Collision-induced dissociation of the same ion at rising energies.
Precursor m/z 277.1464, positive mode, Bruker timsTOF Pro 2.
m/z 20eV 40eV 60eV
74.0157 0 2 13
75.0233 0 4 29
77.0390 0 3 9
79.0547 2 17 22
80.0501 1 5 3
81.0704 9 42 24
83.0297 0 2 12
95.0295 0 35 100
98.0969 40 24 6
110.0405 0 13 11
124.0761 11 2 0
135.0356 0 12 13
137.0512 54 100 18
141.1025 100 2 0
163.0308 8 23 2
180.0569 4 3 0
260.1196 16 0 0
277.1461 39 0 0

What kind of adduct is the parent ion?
[M+H]+
Q: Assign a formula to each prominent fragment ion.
260.1196 C14H15FN3O+; 163.0308 C8H4FN2O+; 137.0512 C7H6FN2+; 135.0356 C7H4FN2+; 98.0969 C6H12N+; 95.0295 C6H4F+; 81.0704 C6H9+; 79.0547 C6H7+
Molecular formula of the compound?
C14H17FN4O
Predicted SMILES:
NC1CCC(CNc2nc(-c3ccc(F)cc3)no2)C1
